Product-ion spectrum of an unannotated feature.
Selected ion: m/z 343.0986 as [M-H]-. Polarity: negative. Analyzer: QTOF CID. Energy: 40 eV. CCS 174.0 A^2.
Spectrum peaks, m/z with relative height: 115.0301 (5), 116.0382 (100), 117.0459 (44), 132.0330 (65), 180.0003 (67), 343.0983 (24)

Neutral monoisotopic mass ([M-H]-): 343.0986 + 1.0073 = 344.1059 Da
Taking C15H16N6O2S from the 93 candidates at 10 ppm (+1.0 ppm error, RDBE 11).
Annotated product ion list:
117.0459 C7H5N2-, loss of C8H10N4O2S
116.0382 C7H4N2-, loss of C8H11N4O2S
115.0301 C7H3N2-, loss of C8H12N4O2S
Proposed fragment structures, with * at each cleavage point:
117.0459 *c1c[nH]c2ncccc12
116.0382 *c1c[nH]c2ncccc12
115.0301 *c1c[nH]c2ncccc12
The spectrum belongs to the C15H16N6O2S compound O=S(=O)(c1c[nH]c2ncccc12)N1CCn2c(nnc2C2CC2)C1.
